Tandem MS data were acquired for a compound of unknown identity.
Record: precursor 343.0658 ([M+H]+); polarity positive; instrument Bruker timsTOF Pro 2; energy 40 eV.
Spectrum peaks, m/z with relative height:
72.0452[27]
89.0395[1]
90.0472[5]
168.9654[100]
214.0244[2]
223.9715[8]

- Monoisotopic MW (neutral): 342.0579
- What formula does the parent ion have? C14H20BrN2O3+
- Assigned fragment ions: 223.9715 C9H7BrNO+, 168.9654 C7H6Br+, 90.0472 C7H6+, 72.0452 C3H6NO+
- The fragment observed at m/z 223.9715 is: C9H7BrNO+
- Loss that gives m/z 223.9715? C5H13NO2
- Which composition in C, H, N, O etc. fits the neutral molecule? C14H19BrN2O3
- Double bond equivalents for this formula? 6
- Groups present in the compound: ester; methoxy; urea; benzene ring; aryl bromide
- Proposed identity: methyl 3-{[(3-bromophenyl)methyl](dimethylcarbamoyl)amino}propanoate
- Structure, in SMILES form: c1(Br)cccc(CN(CCC(=O)OC)C(=O)N(C)C)c1
